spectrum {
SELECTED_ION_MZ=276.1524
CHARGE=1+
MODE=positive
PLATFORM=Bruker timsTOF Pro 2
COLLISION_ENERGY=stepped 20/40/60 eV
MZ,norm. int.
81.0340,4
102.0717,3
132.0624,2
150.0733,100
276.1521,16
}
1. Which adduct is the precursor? [M+H]+
2. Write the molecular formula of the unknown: C12H19F2N3O2
3. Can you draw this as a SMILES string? CCN(CCC#N)C(=O)CN1CC(F)(F)CC1CO
